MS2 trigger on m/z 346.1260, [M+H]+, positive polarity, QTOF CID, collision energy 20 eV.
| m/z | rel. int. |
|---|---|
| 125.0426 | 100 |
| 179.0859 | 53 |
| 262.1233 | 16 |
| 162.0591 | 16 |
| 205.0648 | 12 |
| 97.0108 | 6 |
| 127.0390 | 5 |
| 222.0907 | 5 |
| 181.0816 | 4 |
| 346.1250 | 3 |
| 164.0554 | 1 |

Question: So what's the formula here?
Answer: C14H23N3O3S2
Question: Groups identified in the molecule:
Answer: sulfonamide; urea; piperidine; thiophene
Question: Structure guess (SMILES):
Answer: CCC(NC(=O)NC1CCN(S(C)(=O)=O)CC1)c1cccs1
